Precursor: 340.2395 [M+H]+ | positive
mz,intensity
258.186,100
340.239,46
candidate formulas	C18H30FN3O2 (+0.1 ppm), C20H34ClNO (-2.0 ppm), C13H31ClFN7 (+2.6 ppm), C21H29N3O (+3.4 ppm), C16H35FNO3P (-4.8 ppm); 17 CHNOPSFCl formulas within 10 ppm
formula	C21H29N3O
fragments	258.186 C17H24NO+
smiles	C1CCN(C(=O)CCc2ccc(C(C)C)cc2)C1Cn1ccnc1C
instrument	Bruker timsTOF Pro 2
collision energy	20 eV
ccs	177.3
